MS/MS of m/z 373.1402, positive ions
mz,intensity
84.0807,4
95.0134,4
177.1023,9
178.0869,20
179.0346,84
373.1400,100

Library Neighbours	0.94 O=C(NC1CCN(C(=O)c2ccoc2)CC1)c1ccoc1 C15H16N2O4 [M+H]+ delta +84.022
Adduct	[M+H]+
Candidate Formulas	C19H20N2O6 (+2.1 ppm), C16H27ClF2O3S (-2.2 ppm), C15H19F3N6S (-4.0 ppm); 108 CHNOPSFCl formulas within 10 ppm
Formula	C19H20N2O6
Fragments	179.0346 C9H7O4+, 178.0869 C10H12NO2+, 177.1023 C10H13N2O+, 95.0134 C5H3O2+, 84.0807 C5H10N+
Groups	carboxylic acid, amide, benzene ring, piperidine, furan
Smiles	O=C(O)COc1cccc(C(=O)NC2CCN(C(=O)c3ccoc3)CC2)c1
Instrument	Bruker timsTOF Pro 2
Collision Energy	20 eV
Ccs	178.2
